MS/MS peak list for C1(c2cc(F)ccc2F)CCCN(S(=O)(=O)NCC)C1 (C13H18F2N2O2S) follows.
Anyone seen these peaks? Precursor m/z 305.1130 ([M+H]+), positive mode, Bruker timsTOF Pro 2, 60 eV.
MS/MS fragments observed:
m/z: 79.9805 | abundance: 5 / m/z: 101.0199 | abundance: 6 / m/z: 107.0291 | abundance: 4 / m/z: 127.0355 | abundance: 100 / m/z: 133.0448 | abundance: 6 / m/z: 151.0353 | abundance: 4 / m/z: 152.0430 | abundance: 5 / m/z: 153.0500 | abundance: 4
